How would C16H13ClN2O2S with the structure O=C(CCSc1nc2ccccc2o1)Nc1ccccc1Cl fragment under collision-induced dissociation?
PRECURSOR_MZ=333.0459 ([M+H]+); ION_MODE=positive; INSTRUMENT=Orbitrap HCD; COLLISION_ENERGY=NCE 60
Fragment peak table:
55.018 | 100
93.057 | 11
99.000 | 3
119.073 | 5
126.010 | 69
128.026 | 74
140.026 | 14
146.060 | 6
147.068 | 4
152.016 | 58
154.005 | 42
154.042 | 7
164.026 | 5
182.037 | 25
